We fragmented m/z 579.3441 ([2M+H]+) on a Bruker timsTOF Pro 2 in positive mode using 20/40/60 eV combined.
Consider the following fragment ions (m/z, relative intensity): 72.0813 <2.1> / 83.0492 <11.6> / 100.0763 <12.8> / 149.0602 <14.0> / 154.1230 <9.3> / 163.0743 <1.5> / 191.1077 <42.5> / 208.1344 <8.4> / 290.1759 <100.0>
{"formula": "C17H23NO3", "smiles": "CC1CC1C(=O)NCC(C)(C)c1ccc2c(c1)OCCO2", "name": "N-[2-(2,3-dihydro-1,4-benzodioxin-6-yl)-2-methylpropyl]-2-methylcyclopropane-1-carboxamide"}
